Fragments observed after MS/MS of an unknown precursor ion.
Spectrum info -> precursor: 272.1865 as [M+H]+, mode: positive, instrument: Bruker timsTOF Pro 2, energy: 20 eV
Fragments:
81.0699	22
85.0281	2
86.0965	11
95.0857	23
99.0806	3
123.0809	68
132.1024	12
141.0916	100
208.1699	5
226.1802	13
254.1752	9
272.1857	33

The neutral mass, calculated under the [M+H]+ assumption, is 272.1865 - 1.0073 = 271.1792 Da.
The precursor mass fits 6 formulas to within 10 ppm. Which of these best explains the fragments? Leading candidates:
C15H21N5 -1.7 ppm, 21%
C14H25NO4 +3.2 ppm, 100%
C12H22FN5O -6.0 ppm, 54%
C7H22FN7O3 +8.9 ppm, 42%
Selected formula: C14H25NO4 (error +3.2 ppm, RDBE 3).
Explained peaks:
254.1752 C14H24NO3+, loss of water (H2O)
226.1802 C13H24NO2+, loss of formic acid (or H2O + CO) (CH2O2)
208.1699 C13H22NO+, loss of CH4O3
141.0916 C8H13O2+, loss of C6H13NO2
132.1024 C6H14NO2+, loss of C8H12O2
123.0809 C8H11O+, loss of C6H15NO3
95.0857 C7H11+, loss of C7H15NO4
86.0965 C5H12N+, loss of C9H14O4
81.0699 C6H9+, loss of C8H17NO4
Bond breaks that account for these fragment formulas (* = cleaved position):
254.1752 *C(=O)C(NC(=O)CCC1CCC(C)O1)C(C)(C)C
226.1802 *C(NC(=O)CCC1CCC(C)O1)C(C)(C)C
141.0916 *C(=O)CCC1CCC(C)O1
132.1024 *NC(C(=O)O)C(C)(C)C
Hit: 3,3-dimethyl-2-[3-(5-methyloxolan-2-yl)propanamido]butanoic acid, C14H25NO4, CC1CCC(CCC(=O)NC(C(=O)O)C(C)(C)C)O1
